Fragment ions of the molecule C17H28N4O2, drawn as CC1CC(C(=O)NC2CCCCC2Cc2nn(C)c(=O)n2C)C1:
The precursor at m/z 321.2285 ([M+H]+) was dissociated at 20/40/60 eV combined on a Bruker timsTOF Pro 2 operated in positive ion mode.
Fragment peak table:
mz: 81.070 126.067 128.082 208.145 225.171 321.229
rel. int.: 4 42 2 100 37 83
annotation: [C6H9+] [C5H8N3O+] [C5H10N3O+] [C11H18N3O+] [C11H21N4O+] [C17H29N4O2+]
Ion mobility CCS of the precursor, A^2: 181.1
